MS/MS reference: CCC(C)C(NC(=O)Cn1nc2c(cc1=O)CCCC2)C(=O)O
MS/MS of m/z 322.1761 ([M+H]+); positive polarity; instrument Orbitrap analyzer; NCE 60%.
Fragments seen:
ProductMz Abundance       ion
=============================
  134.060        25   C8H8NO+
  135.068        52   C8H9NO+
  135.092       145  C8H11N2+
  163.087      1000 C9H11N2O+
  181.098        45
  191.082        29 C10H11N2O2+
